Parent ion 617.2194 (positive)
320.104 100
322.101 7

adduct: [2M+Na]+
neutral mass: 297.1147
formula: C13H19N3O3S
precursor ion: C26H38N6NaO6S2+
fragments: 320.104 C13H19N3NaO3S+
instrument: Bruker timsTOF Pro 2
collision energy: 20 eV
ccs: 231.6
